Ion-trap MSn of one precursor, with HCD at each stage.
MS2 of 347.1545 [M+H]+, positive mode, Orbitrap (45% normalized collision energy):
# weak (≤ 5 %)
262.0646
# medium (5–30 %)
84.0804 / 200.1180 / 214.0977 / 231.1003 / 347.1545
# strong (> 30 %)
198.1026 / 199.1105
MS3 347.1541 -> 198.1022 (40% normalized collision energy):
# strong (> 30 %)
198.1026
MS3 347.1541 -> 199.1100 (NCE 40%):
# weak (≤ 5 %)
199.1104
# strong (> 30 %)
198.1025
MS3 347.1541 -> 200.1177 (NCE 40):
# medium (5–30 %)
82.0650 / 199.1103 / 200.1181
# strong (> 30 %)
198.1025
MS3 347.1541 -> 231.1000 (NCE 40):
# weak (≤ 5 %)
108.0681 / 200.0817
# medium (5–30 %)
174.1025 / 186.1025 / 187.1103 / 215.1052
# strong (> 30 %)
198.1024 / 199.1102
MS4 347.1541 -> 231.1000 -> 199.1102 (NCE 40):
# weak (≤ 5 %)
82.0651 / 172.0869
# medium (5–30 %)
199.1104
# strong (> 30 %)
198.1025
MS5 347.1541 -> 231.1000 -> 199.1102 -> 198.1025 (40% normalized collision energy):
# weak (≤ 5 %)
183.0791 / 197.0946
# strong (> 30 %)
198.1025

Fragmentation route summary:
C17H23N4O2S+ -(C5H11NO2S)-> C12H12N3+
C17H23N4O2S+ -(C5H10NO2S)-> C12H13N3+
C17H23N4O2S+ -(C5H9NO2S)-> C12H14N3+
Question: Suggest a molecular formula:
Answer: C17H22N4O2S
Question: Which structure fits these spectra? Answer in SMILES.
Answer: Cc1cc(C)nc(Nc2ccc(S(=O)(=O)N3CCCCC3)cc2)n1
